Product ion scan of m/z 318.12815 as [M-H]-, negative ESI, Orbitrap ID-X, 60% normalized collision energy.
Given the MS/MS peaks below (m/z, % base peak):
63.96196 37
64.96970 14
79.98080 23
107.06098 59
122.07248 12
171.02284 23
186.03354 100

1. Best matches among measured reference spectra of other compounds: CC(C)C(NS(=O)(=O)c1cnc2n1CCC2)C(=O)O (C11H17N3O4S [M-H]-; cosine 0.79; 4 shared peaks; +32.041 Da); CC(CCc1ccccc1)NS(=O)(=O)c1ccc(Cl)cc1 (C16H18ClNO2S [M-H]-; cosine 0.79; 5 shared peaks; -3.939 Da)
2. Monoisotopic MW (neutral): 319.1354
3. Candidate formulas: C16H21N3O2S (-0.1 ppm), C12H24ClF2NO4 (-2.4 ppm), C11H21F4N3OS (+4.0 ppm); 22 CHNOPSFCl formulas within 5 ppm
4. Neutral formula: C16H21N3O2S
5. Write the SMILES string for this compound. Cc1cc(S(=O)(=O)NC(C)CCc2ccccc2)cnc1N
